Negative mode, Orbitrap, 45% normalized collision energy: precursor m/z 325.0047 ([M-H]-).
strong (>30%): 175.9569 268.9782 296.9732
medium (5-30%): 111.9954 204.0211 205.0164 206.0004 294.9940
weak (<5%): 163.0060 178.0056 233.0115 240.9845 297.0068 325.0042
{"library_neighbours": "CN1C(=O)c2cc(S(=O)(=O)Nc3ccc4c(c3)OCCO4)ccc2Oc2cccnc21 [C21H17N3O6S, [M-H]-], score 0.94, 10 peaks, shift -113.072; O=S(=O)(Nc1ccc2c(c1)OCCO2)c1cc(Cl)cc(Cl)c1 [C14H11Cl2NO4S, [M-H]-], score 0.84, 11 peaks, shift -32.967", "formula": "C13H11ClN2O4S", "fragments": "296.9732 C11H6ClN2O4S-; 294.9940 C12H8ClN2O3S-; 268.9782 C10H6ClN2O3S-; 175.9569 C5H3ClNO2S-; 111.9954 C5H3ClN-", "smiles": "O=S(=O)(Nc1ccc2c(c1)OCCO2)c1ccc(Cl)nc1"}
